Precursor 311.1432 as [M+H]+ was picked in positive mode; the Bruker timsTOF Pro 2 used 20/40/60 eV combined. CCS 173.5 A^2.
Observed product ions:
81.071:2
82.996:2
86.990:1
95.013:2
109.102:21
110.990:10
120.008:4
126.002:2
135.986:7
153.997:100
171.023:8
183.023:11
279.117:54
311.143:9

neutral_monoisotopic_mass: 310.1351. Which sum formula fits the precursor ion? C15H23N2O3S+. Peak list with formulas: 279.117 C14H19N2O2S+, 153.997 C6H4NO2S+, 135.986 C6H2NOS+, 110.990 C5H3OS+, 109.102 C8H13+. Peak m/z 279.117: C14H19N2O2S+. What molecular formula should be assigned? C15H22N2O3S. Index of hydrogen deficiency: 6. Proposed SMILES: CCCC1(COC)CCCN1C(=O)c1cc(C(N)=O)cs1.
